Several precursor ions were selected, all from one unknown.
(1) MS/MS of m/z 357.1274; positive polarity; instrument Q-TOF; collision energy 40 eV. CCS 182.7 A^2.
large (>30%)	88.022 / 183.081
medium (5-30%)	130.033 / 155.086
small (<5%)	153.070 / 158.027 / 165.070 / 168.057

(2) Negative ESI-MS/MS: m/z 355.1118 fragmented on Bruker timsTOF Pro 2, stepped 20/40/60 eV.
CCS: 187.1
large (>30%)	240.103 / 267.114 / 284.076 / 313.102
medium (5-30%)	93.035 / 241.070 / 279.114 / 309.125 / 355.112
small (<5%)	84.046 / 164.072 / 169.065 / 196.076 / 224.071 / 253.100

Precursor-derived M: 356.1201 from 357.1274 as [M+H]+, 356.1191 from 355.1118 as [M-H]-.
1. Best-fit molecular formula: C19H20N2O3S
2. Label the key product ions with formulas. from the [M-H]- precursor, 313.102 C17H17N2O2S-; 309.125 C18H17N2O3-; 284.076 C16H14NO2S-; 267.114 C16H15N2O2-; 240.103 C15H14NO2-
3. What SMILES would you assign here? CC(=O)N1CSCC1C(=O)NCc1cccc(Oc2ccccc2)c1
